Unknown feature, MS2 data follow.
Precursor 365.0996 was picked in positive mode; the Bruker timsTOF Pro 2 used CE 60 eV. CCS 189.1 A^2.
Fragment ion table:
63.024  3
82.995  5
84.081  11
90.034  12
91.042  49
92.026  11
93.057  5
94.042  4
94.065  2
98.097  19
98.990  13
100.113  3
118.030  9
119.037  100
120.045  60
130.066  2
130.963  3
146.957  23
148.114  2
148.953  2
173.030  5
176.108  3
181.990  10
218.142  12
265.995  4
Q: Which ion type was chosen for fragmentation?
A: [M+H]+
Q: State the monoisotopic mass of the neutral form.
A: 364.0915
Q: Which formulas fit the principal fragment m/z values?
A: 146.957 C4H3O2S2+, 120.045 C7H6NO+, 119.037 C7H5NO+, 98.097 C6H12N+, 91.042 C6H5N+
Q: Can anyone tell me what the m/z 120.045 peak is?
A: C7H6NO+
Q: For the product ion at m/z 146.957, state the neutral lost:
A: C13H18N2O
Q: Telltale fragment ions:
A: 84.081 = tetrahydropyridinium (piperidine type)
Q: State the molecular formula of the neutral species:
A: C17H20N2O3S2
Q: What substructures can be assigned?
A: amide; aniline nitrogen; sulfonamide; benzene ring; piperidine; thiophene
Q: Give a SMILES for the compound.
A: CC1CCCN(C(=O)c2ccc(NS(=O)(=O)c3cccs3)cc2)C1
